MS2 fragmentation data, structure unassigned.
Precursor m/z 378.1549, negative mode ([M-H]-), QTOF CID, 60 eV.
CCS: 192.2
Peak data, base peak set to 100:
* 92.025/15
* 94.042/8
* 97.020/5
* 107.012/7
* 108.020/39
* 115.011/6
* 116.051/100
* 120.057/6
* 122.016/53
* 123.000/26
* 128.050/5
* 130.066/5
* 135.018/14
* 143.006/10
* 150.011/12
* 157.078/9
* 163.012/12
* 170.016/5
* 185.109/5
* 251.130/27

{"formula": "C18H20F3N5O", "smiles": "c1ccc2c(c1)N1CCCN(C(=O)Nc3cnn(CC(F)(F)F)c3)CC1C2", "name": "N-[1-(2,2,2-trifluoroethyl)-1H-pyrazol-4-yl]-1H,2H,3H,4H,5H,11H,11aH-[1,4]diazepino[1,2-a]indole-2-carboxamide"}
